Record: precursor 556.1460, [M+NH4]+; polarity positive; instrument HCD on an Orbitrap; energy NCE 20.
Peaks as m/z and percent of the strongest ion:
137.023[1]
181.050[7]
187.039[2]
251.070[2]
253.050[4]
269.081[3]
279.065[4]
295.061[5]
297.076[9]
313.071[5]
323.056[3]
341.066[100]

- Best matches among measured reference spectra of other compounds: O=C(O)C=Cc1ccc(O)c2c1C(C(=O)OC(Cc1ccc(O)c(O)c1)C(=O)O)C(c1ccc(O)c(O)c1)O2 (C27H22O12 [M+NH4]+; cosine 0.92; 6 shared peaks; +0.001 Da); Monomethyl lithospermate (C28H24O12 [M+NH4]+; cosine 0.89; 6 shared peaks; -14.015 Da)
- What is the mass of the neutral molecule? 538.1111
- Possible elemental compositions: C27H22O12 (+1.9 ppm), C31H17F3N2O4 (-3.5 ppm), C16H21F3N10O4S2 (-3.5 ppm); 357 CHNOPSFCl formulas within 5 ppm
- Top-ranked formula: C27H22O12
- Product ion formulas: 341.066 C18H13O7+, 297.076 C17H13O5+, 181.050 C9H9O4+
- Name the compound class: Phenylpropanoids and polyketides / 2-arylbenzofuran flavonoids
- Biosynthetic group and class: Shikimates and Phenylpropanoids / Lignans / Neolignans
- Elucidated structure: O=C(C=Cc1ccc(O)c2c1C(C(=O)O)C(c1ccc(O)c(O)c1)O2)OC(Cc1ccc(O)c(O)c1)C(=O)O
- Compound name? Lithospermic acid
- Organisms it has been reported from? Salvia miltiorrhiza, Lithospermum erythrorhizon, Salvia chinensis, among others
